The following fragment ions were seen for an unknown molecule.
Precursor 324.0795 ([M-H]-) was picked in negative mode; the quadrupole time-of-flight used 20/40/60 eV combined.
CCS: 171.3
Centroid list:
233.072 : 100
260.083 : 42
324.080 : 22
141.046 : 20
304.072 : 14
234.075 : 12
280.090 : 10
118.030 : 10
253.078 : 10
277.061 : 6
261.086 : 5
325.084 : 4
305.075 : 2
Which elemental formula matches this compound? C17H12FN3O3. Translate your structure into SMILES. c1(C(=O)Nc2cc(C(=O)O)ccc2F)cccc(-n2cccn2)c1.
